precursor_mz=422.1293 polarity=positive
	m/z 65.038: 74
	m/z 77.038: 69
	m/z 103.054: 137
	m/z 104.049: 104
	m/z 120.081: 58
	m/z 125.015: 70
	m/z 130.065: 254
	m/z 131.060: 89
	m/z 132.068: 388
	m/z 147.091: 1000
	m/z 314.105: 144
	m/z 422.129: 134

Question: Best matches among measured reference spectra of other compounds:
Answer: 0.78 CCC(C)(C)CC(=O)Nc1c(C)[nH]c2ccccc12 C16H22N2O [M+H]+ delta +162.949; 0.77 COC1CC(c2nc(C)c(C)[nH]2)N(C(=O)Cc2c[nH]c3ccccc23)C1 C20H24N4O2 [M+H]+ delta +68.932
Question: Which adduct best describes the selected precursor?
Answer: [M+H]+
Question: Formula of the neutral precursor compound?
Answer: C20H24ClN3O3S
Question: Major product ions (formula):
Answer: 314.105 C17H17ClN3O+, 147.091 C9H11N2+, 132.068 C8H8N2+, 130.065 C9H8N+, 103.054 C8H7+
Question: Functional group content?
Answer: aniline nitrogen; sulfonamide; urea; benzene ring; aryl chloride
Question: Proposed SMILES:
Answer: C(NC(=O)Nc1ccc2c(c1)CCCN2S(=O)(=O)CCC)c1ccc(Cl)cc1
Question: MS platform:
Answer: Orbitrap ID-X, MSn scans merged into one pseudo-MS2
Question: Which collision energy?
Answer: stepped or merged NCE 20/30/40/60
